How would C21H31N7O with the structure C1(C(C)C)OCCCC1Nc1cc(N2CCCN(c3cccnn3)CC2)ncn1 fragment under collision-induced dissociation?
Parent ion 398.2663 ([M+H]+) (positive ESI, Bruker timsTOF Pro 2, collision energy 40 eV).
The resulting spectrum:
ProductMz = 136.0875 398.2661 272.1618 277.2022 151.0983 162.1034 127.1121 108.0560 275.1865 134.0719 149.0825 263.1871 71.0489 303.2179 265.2023
RelativeIntensity = 1.00 0.56 0.29 0.28 0.18 0.17 0.12 0.09 0.09 0.05 0.04 0.04 0.04 0.02 0.02
annotation = [C7H10N3+] [C21H32N7O+] [C13H18N7+] [C15H25N4O+] [C7H11N4+] [C9H12N3+] [C8H15O+] [C5H6N3+] [C15H23N4O+] [C7H8N3+] [C7H9N4+] [C14H23N4O+] [C4H7O+] [C17H27N4O+] [C14H25N4O+]
CCS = 191.9
